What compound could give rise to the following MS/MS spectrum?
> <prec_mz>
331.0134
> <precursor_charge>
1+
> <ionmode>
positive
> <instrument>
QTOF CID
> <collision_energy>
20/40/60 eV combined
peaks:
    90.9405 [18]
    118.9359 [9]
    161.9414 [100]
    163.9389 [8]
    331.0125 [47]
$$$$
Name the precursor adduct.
[M+H]+
Assign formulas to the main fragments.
161.9414 C4HClNO2S+
Anyone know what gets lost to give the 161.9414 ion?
C6H10F3NO
Write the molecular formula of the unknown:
C10H10ClF3N2O3S
Q: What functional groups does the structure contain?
amide, phenol, morpholine, trifluoromethyl, aryl chloride
Identify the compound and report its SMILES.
Clc1c(O)nsc1C(=O)N1CCOC(C(F)(F)F)C1C
